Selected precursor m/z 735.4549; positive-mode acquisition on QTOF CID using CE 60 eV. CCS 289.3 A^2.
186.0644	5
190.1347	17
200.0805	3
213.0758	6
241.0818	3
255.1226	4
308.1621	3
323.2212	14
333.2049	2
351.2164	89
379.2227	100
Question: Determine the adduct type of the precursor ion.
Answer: [2M+Na]+
Question: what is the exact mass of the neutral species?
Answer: 356.2325
Question: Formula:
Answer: C19H28N6O
Question: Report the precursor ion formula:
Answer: C38H56N12NaO2+
Question: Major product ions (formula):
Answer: 379.2227 C19H28N6NaO+; 213.0758 C9H10N4NaO+; 186.0644 C8H9N3NaO+
Question: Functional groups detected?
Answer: amide, pyrazole
Question: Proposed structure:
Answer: Cc1c(C(=O)N2CC3(CCCCC3)C2C(C)C)nnn1-c1ccn(C)n1
